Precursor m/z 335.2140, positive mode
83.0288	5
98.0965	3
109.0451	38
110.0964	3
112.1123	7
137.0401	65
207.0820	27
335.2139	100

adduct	[M+H]+
formula	C19H27FN2O2
diagnostic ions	109.0451 = fluorobenzyl
smiles	CN1CCCC(CNC(=O)c2ccc(F)c(COCC3CC3)c2)C1
instrument	Bruker timsTOF Pro 2
collision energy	stepped 20/40/60 eV
ccs	188.0
